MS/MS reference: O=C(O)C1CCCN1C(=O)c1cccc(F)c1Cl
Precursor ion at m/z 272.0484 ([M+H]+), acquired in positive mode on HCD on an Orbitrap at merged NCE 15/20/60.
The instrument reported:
mz: [70.065, 98.999, 108.984, 111.024, 112.032, 128.990, 147.001, 155.001, 156.985, 226.043, 254.038, 272.048]
y: [71, 27, 28, 39, 23, 37, 70, 49, 999, 889, 26, 246]
assignment: ["C4H8N+", null, "C6H2Cl+", null, null, "C6H3ClF+", null, null, "C7H3ClFO+", "C11H10ClFNO+", "C12H10ClFNO2+", "C12H12ClFNO3+"]
